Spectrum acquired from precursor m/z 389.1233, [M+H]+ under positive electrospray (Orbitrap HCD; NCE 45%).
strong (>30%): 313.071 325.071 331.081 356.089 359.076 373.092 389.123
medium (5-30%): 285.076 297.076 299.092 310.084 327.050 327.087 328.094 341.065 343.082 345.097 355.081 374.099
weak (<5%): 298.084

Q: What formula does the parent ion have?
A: C20H21O8+
Q: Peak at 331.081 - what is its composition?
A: C17H15O7+
Q: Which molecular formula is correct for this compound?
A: C20H20O8
Q: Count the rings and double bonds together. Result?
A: 11
Q: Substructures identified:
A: phenol; methoxy; benzene ring
Q: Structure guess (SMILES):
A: COc1ccc(-c2oc3cc(OC)c(OC)c(O)c3c(=O)c2OC)cc1OC
Q: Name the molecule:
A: Artemetin
Q: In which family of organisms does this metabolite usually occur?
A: Asteraceae
